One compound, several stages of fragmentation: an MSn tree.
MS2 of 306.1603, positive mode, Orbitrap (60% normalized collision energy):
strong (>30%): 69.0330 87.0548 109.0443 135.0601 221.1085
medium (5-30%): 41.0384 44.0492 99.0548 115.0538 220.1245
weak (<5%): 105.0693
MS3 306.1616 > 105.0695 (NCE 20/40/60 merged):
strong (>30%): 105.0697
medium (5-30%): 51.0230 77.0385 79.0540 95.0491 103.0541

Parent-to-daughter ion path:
C16H21FN3O2+ -(C8H12FN3O2)-> C8H9+
Which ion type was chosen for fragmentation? [M+H]+
What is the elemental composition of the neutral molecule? C16H20FN3O2
Elucidated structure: O=C(NCC(Cc1cccc(F)c1)N1CCNC1=O)C1CC1
